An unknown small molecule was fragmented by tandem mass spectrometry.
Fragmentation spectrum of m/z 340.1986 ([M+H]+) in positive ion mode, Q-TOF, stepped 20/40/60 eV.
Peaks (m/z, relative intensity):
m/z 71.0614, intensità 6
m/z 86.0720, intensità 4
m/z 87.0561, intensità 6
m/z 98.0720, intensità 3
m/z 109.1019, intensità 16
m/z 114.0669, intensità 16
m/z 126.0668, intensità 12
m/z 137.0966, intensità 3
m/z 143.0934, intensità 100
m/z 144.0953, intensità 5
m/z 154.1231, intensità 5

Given [M+H]+, one obtains M = 340.1986 - 1.0073 = 339.1913 Da.
Mass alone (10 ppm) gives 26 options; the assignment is C15H25N5O4, error +2.0 ppm, RDBE 6.
Here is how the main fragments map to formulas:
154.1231 C9H16NO+, loss of C6H10N4O3
143.0934 C5H11N4O+, loss of C10H15NO3
126.0668 C5H8N3O+, loss of C10H18N2O3
114.0669 C4H8N3O+, loss of C11H18N2O3
109.1019 C8H13+, loss of C7H13N5O4
98.0720 C4H8N3+, loss of C11H18N2O4
87.0561 C3H7N2O+, loss of C12H19N3O3
86.0720 C3H8N3+, loss of C12H18N2O4
71.0614 C3H7N2+, loss of C12H19N3O4
Cleaved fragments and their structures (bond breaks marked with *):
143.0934 *NCc1nc(N(C)C)no1
126.0668 *Cc1nc(N(C)C)no1
114.0669 *c1nc(N(C)C)no1
109.1019 *C(C)C1CC(*)C1(C)C
Note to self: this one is CC(NC(=O)NCc1nc(N(C)C)no1)C1CC(C(=O)O)C1(C)C, C15H25N5O4.
